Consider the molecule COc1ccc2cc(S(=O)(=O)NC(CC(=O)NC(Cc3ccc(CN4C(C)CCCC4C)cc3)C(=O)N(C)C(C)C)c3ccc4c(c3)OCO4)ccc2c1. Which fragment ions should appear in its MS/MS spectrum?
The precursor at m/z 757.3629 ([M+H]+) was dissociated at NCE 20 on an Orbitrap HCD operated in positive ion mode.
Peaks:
757.365:29[C42H53N4O7S+] 407.198:22[C24H27N2O4+] 372.265:12[C22H34N3O2+] 259.144:14[C15H19N2O2+] 216.139:100[C14H18NO+] 175.039:14[C10H7O3+] 74.096:20[C4H12N+] 72.080:11[C4H10N+]
